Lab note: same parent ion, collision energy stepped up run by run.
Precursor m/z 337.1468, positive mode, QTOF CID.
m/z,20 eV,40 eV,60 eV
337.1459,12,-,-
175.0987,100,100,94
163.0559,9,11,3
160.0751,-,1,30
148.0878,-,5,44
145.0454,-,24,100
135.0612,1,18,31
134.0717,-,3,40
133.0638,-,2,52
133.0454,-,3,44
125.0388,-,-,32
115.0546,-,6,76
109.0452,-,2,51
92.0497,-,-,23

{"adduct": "[M+H]+", "fragments": "163.0559 C10H8FO+; 160.0751 C10H10NO+; 145.0454 C10H6F+; 135.0612 C9H8F+; 133.0454 C9H6F+; 125.0388 C10H5+; 115.0546 C9H7+; 109.0452 C7H6F+", "formula": "C19H17FN4O", "smiles": "Cn1cnnc1-c1ccccc1NC(=O)C1CC1c1cccc(F)c1"}
